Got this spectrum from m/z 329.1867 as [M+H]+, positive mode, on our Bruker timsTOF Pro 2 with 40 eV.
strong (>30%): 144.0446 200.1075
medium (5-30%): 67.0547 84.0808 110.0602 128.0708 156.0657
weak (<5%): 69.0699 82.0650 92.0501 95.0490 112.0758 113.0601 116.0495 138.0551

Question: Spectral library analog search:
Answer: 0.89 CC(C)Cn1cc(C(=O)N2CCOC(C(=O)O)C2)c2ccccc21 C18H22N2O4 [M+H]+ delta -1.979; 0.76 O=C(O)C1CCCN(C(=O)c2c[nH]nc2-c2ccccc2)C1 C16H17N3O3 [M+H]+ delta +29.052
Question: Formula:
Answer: C19H24N2O3
Question: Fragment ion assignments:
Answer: 200.1075 C13H14NO+; 156.0657 C7H10NO3+; 144.0446 C9H6NO+; 138.0551 C7H8NO2+; 128.0708 C6H10NO2+; 110.0602 C6H8NO+; 84.0808 C5H10N+; 67.0547 C5H7+
Question: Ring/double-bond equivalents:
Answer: 9
Question: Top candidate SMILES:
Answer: CC(C)Cn1cc(C(=O)N2CCC(C(=O)O)CC2)c2ccccc21
